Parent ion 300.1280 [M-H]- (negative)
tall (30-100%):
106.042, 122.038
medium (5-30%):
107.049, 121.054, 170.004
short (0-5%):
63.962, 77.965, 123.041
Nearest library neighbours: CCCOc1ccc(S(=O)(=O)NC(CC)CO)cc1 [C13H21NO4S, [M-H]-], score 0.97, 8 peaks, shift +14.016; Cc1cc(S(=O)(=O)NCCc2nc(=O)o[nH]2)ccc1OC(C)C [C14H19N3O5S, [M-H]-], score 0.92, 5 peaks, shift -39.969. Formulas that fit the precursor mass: C14H21ClFN3O (-1.5 ppm), C14H23NO4S (+1.7 ppm), C15H19N5S (-2.8 ppm), C13H26Cl2FNO (-7.5 ppm), C10H16F5N5 (+8.9 ppm); 28 CHNOPSFCl formulas within 10 ppm. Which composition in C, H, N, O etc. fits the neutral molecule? C14H23NO4S. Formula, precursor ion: C14H22NO4S-. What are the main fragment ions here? 170.004 C7H6O3S-; 106.042 C7H6O-. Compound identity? N-(1-hydroxybutan-2-yl)-3-methyl-4-propoxybenzene-1-sulfonamide. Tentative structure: CCCOc1ccc(S(=O)(=O)NC(CC)CO)cc1C. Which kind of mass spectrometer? Bruker timsTOF Pro 2. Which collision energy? 60 eV. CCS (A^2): 175.8.
